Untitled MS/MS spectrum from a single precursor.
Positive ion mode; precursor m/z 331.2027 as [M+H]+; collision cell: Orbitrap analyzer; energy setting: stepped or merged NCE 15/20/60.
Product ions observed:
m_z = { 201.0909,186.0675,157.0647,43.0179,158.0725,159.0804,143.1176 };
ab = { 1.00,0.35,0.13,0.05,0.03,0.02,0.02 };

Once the [M+H]+ adduct is accounted for, M = 331.2027 - 1.0073 = 330.1954 Da.
Considering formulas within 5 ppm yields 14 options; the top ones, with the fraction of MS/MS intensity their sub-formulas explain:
C16H27FN2O4 -0.2 ppm, 4%
C11H28ClFN6O2 +2.4 ppm, 62%
C10H28FN6O3P +2.9 ppm, 76%
C19H26N2O3 +3.3 ppm, 100%
C9H24F2N8O3 +4.5 ppm, 75%
Most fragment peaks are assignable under C19H26N2O3, so it is kept (+3.3 ppm, RDBE 8).
Key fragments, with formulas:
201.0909 C13H13O2+, loss of C6H14N2O
186.0675 C12H10O2+, loss of C7H17N2O
157.0647 C11H9O+, loss of C8H18N2O2
43.0179 C2H3O+, loss of C17H24N2O2
Pieces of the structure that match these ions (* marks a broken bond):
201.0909 *Cc1ccc(-c2ccc(C(C)O)cc2)o1
186.0675 *c1ccc(-c2ccc(C(C)O)cc2)o1
157.0647 *Cc1ccc(-c2ccc(*)cc2)o1
Best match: CC(O)c1ccc(-c2ccc(CNCCN3CCOCC3)o2)cc1 [C19H26N2O3]
